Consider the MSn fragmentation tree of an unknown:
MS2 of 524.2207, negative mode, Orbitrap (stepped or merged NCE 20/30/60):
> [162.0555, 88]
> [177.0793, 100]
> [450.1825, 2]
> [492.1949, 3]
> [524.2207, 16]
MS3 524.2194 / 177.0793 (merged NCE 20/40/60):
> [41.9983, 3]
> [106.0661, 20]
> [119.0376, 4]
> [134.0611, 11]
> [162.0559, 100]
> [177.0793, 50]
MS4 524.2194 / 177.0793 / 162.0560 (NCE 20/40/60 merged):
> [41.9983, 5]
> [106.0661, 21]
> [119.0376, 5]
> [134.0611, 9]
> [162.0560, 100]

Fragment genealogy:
C31H30N3O5-, minus C21H19N2O3 gives C10H11NO2-, minus CH3 gives C9H8NO2-
By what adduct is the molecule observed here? [M-H]-
Which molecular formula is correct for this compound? C31H31N3O5
Top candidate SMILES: COc1ccc(C2Nc3ccccc3C(=O)N2Cc2ccco2)cc1COc1c(C)cc(NC(C)=O)cc1C
